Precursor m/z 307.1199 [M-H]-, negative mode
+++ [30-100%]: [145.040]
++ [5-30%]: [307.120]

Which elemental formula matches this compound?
C17H16N4O2
Assign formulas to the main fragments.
145.040 C8H5N2O-
Compound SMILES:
O=C(NCCCn1cnc2ccccc2c1=O)c1ccncc1
Instrument:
Orbitrap ID-X
Collision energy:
NCE 20/30/60 merged
